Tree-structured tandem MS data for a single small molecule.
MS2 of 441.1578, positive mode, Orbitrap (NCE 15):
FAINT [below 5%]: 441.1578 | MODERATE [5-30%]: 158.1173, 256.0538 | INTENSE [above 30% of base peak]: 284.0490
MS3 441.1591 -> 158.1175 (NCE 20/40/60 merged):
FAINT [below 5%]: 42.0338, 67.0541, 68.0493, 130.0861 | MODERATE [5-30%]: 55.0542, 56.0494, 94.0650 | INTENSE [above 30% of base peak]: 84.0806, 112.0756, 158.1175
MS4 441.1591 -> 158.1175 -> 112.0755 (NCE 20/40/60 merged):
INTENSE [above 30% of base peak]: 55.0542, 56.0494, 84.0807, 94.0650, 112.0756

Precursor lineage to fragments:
C22H25N4O4S+ -(C14H9N3O2S)-> C8H16NO2+ -(C2H6O)-> C6H10NO+
Ionized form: [M+H]+. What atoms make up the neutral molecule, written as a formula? C22H24N4O4S. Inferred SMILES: CCOC(=O)C1CCN(C(=O)Cn2nc(C)c3sc(-c4ccccc4)nc3c2=O)CC1. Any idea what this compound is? ETHYL 1-(2-{7-METHYL-4-OXO-2-PHENYL-4H,5H-[1,3]THIAZOLO[4,5-D]PYRIDAZIN-5-YL}ACETYL)PIPERIDINE-4-CARBOXYLATE.
